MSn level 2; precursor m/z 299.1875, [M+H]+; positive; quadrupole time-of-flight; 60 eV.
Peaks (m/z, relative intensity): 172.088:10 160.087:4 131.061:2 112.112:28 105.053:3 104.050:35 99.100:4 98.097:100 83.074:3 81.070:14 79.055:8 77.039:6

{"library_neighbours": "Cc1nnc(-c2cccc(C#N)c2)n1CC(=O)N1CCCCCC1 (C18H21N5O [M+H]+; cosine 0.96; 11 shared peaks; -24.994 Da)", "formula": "C17H22N4O", "diagnostic_ions": "77.039 = phenyl", "groups": "amide, benzene ring", "smiles": "Cc1nc(-c2ccccc2)n(CC(=O)N2CCCCCC2)n1"}
